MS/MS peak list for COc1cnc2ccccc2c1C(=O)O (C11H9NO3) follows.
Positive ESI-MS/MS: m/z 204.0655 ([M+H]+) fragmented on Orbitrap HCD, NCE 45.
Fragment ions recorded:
# large [>30%]
117.0571, 128.0493
# medium [5-30%]
144.0444, 145.0521, 204.0656
# small [<5%]
160.0756, 161.0472
